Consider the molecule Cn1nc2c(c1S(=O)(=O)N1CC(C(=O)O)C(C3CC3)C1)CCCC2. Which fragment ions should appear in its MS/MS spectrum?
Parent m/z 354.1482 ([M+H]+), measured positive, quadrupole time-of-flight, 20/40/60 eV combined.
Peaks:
strong (>30%): 354.1497
medium (5-30%): 94.0656 108.0721 121.0766 135.0921 137.1076 199.0541
weak (<5%): 93.0455 95.0607 107.0609 151.0869
CCS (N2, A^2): 178.7
